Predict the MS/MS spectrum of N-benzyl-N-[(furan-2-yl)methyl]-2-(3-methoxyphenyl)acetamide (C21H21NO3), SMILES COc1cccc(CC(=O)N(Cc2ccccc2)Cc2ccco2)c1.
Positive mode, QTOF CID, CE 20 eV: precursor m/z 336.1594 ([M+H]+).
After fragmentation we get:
**Big peaks** 81.035 [C5H5O+],91.056 [C7H7+],120.082 [C8H10N+],268.134 [C17H18NO2+],336.161 [C21H22NO3+]
**Small peaks** 106.067 [C7H8N+],121.067 [C8H9O+],171.081 [C12H11O+],188.108 [C12H14NO+],201.092
Ion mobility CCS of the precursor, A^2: 181.7
